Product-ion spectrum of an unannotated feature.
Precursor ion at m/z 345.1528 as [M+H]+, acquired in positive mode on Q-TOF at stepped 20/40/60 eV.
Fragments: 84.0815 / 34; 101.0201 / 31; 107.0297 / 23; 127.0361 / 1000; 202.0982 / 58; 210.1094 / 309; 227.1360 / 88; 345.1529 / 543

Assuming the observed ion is [M+H]+, M is 345.1528 - 1.0073 = 344.1455 Da.
Taking C18H18F2N4O from the 65 candidates at 10 ppm (+1.9 ppm error, RDBE 11).
Taking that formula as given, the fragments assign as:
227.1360 C12H17F2N2+, loss of C6H2N2O
210.1094 C12H14F2N+, loss of C6H5N3O
202.0982 C11H12N3O+, loss of C7H7F2N
127.0361 C7H5F2+, loss of C11H14N4O
84.0815 C5H10N+, loss of C13H9F2N3O; tetrahydropyridinium (piperidine type)
Formula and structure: C18H18F2N4O; C1CCC(NC(=O)c2cc(C#N)c[nH]2)CN1Cc1c(F)cccc1F
